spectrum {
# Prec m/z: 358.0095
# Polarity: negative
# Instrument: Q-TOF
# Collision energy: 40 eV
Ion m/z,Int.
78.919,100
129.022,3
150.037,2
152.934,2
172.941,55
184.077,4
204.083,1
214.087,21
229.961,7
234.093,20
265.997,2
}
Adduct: [M-H]-
Formula: C14H15BrFNO4
Precursor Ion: C14H14BrFNO4-
Diagnostic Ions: 78.919 = bromide
Groups: carboxylic acid, amide, benzene ring, aryl fluoride, aryl bromide
Smiles: c1(C(=O)N(CC(=O)O)C2CCOCC2)ccc(Br)c(F)c1
